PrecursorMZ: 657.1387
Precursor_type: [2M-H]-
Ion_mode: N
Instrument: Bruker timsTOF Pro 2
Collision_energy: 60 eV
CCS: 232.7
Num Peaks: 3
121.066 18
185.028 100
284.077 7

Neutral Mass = 329.0733
Formula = C14H16FNO5S
Smiles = COc1ccc(S(=O)(=O)N2CCC=C(F)C2)c(CC(=O)O)c1
